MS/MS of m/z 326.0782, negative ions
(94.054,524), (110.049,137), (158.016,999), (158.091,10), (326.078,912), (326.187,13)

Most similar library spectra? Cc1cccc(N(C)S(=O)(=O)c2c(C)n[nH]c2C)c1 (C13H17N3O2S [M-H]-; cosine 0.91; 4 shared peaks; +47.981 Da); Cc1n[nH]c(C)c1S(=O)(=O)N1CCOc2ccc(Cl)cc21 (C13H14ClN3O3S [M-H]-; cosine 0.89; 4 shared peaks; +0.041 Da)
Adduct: [M-H]-
State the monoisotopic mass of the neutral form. 327.0853
From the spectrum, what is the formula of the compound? C14H15F2N3O2S
Functional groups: aniline nitrogen, sulfonamide, benzene ring, pyrazole, aryl fluoride
Any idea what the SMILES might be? Cc1n[nH]c(C)c1S(=O)(=O)N1CCCc2cc(F)c(F)cc21
Which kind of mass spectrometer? Bruker timsTOF Pro 2
Collision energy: 20/40/60 eV combined
Collision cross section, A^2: 164.3
